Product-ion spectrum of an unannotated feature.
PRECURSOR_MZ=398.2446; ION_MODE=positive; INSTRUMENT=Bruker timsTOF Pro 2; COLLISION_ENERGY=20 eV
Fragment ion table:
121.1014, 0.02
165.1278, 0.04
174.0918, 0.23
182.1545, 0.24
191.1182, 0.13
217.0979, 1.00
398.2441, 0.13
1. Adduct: [M+H]+
2. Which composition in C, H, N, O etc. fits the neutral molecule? C23H31N3O3
3. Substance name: 1-(oxan-4-yl)-N-[2-(1-oxo-1,2,3,4-tetrahydroisoquinolin-2-yl)ethyl]-2-azaspiro[3.3]heptane-2-carboxamide
4. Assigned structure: O=C1c2ccccc2CCN1CCNC(=O)N1CC2(CCC2)C1C1CCOCC1
